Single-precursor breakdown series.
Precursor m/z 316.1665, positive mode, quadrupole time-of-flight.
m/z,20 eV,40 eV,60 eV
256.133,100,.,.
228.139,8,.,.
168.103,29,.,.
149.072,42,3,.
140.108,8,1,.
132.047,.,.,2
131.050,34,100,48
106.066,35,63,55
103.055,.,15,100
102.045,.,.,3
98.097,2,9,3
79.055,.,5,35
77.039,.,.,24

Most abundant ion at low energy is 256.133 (C16H18NO2+); at high energy it is 103.055 (C8H7+).
Q: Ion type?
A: [M+H-NH3]+
Q: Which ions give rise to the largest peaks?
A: 256.133 C16H18NO2+; 168.103 C9H14NO2+; 149.072 C8H9N2O+; 131.050 C9H7O+; 106.066 C7H8N+; 103.055 C8H7+; 79.055 C6H7+; 77.039 C6H5+
Q: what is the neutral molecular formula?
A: C17H24N4O3
Q: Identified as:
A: 3-(carbamoylamino)-N-(carbamoylmethyl)-N-cyclopentyl-3-phenylpropanamide
Q: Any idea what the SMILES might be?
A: NC(=O)CN(C(=O)CC(NC(N)=O)c1ccccc1)C1CCCC1
